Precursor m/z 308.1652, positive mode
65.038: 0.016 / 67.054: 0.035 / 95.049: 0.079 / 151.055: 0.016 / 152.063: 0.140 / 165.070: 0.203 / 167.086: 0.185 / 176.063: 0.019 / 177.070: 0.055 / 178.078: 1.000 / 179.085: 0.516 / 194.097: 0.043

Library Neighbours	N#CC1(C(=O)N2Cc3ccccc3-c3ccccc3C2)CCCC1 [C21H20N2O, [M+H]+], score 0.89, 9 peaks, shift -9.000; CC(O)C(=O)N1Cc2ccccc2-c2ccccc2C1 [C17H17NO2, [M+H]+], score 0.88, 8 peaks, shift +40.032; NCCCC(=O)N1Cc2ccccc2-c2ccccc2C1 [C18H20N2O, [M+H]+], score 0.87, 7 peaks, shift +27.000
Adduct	[M+H]+
Neutral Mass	307.1572
Formula	C20H21NO2
Smiles	O=C(N1Cc2ccccc2-c2ccccc2C1)C1(O)CCCC1
Instrument	Bruker timsTOF Pro 2
Collision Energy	60 eV
Ccs	172.2
